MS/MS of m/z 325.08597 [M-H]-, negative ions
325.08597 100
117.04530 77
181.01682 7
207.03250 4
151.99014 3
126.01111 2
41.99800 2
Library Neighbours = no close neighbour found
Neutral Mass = 326.0934
Formula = C17H15ClN4O
Precursor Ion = C17H14ClN4O-
Fragments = 207.03250 C10H8ClN2O-, 181.01682 C8H6ClN2O-, 117.04530 C7H5N2-
Smiles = c1cc(Cl)cc(NC(=O)N2CC(n3cnc4ccccc43)C2)c1
Instrument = Orbitrap ID-X
Collision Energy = 20% (normalized)
